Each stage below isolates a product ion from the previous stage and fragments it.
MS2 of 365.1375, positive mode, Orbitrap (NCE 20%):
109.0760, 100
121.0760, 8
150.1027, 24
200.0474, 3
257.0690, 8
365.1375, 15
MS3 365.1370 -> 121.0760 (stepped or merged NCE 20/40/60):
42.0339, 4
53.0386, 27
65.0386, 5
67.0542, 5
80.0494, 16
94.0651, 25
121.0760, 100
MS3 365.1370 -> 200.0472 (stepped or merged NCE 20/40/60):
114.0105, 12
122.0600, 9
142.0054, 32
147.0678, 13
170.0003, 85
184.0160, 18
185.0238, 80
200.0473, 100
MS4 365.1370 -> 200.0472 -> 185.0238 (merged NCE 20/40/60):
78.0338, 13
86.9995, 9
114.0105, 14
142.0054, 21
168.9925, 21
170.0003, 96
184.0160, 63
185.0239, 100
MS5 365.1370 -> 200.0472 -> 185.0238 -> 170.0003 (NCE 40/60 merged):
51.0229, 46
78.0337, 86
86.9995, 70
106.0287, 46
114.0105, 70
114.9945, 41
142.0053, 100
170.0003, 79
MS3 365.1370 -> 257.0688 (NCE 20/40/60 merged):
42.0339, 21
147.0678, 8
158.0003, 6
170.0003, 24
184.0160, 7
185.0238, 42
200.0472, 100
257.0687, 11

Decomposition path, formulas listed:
C17H22ClN4O3+ -(C10H13ClN2O3)-> C7H9N2+
C17H22ClN4O3+ -(C8H11N3O)-> C9H11ClNO2+ -(CH3)-> C8H8ClNO2+ -(CH3)-> C7H5ClNO2+
C17H22ClN4O3+ -(C6H8N2)-> C11H14ClN2O3+
{"adduct": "[M+H]+", "formula": "C17H21ClN4O3", "smiles": "N1(CC(=O)Nc2cc(Cl)c(OC)cc2OC)CCc2c(ncn2C)C1"}
